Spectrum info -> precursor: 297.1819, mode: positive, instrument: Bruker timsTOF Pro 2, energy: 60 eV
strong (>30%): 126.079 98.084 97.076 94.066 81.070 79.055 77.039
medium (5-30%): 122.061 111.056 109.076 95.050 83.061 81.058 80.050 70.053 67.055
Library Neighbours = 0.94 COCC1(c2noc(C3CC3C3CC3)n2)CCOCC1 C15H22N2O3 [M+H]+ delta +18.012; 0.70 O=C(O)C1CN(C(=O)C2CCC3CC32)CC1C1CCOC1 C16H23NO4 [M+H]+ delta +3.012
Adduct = [M+H]+
Neutral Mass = 296.1736
Candidate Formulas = C13H29O5P (-2.2 ppm), C15H24N2O4 (+3.4 ppm), C13H21FN6O (-4.9 ppm), C8H21FN8O3 (+8.6 ppm), C15H27ClF2O (+9.4 ppm); 21 CHNOPSFCl formulas within 10 ppm
Formula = C15H24N2O4
Fragments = 98.084 C5H10N2+, 81.070 C6H9+, 79.055 C6H7+
Rdbe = 5
Name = 3-[4-(methoxymethyl)oxan-4-yl]-5-(oxepan-4-yl)-1,2,4-oxadiazole
Smiles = COCC1(c2noc(C3CCCOCC3)n2)CCOCC1
